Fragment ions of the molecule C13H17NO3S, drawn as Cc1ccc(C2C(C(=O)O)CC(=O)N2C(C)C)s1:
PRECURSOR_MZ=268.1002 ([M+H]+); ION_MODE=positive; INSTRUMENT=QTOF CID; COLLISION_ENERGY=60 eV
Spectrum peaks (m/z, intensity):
135.027 100.0 = C8H7S+, 91.054 97.3, 97.011 91.6 = C5H5S+, 103.054 86.5, 122.019 51.8 = C7H6S+
137.042 46.4 = C8H9S+, 77.039 44.6, 99.027 43.1 = C5H7S+, 104.062 33.3, 126.037 29.3 = C6H8NS+
111.027 27.5 = C6H7S+, 93.070 24.7, 78.047 18.6, 121.011 15.7 = C7H5S+, 79.054 13.8
134.020 12.3 = C8H6S+, 109.010 12.0 = C6H5S+, 150.014 11.7 = C8H6OS+, 149.030 10.8 = C8H7NS+
